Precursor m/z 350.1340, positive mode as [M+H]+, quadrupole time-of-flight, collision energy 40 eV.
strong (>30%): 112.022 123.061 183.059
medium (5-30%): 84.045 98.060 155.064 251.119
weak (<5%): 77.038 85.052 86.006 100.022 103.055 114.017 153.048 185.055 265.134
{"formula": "C17H20FN3O2S", "smiles": "Cc1cc(CNC(=O)CN2CCOC(c3nccs3)C2)ccc1F"}
